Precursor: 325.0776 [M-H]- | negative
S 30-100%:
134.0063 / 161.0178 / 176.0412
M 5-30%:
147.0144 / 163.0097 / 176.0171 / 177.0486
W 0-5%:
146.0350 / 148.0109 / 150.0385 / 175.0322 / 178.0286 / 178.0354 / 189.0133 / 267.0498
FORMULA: C16H14N4O2S
GROUPS: amide, benzene ring, pyridine, thiazole
SMILES: CCc1ccc2nc(NC(=O)c3ccc(C(N)=O)cn3)sc2c1
INSTRUMENT: Bruker timsTOF Pro 2
COLLISION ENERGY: 60 eV
CCS: 183.3
